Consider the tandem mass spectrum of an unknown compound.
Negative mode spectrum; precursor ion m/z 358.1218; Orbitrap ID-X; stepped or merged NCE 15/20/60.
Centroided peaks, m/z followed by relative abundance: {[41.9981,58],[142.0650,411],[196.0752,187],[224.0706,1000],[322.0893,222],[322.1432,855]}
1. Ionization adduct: [M+Cl]-
2. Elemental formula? C20H21NO3
3. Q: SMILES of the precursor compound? O=C1CC(C(=O)Nc2cccc3ccccc23)C2(CCCCC2)O1
